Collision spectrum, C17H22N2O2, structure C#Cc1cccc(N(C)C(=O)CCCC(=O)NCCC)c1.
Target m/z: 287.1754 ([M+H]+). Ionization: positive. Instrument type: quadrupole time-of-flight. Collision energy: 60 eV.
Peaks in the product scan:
mz	130.0659	101.0394	103.0551	128.1079	117.0582	86.0614	158.0612	102.0468	75.0241	143.0373	77.0394	89.0399	132.0814	128.0505	115.0425	156.0808	129.0454	74.0159	115.0548	200.1078
RA	100	47	26	25	19	18	15	14	12	11	9	8	5	3	3	3	3	3	2	2
ann	C9H8N+	C8H5+	C8H7+	C7H14NO+	C8H7N+	C4H8NO+	C10H8NO+	C8H6+	C6H3+	C9H5NO+	C6H5+	C7H5+	C9H10N+	C9H6N+	C8H5N+	C11H10N+	-	C6H2+	C9H7+	C13H14NO+
CCS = 175.2
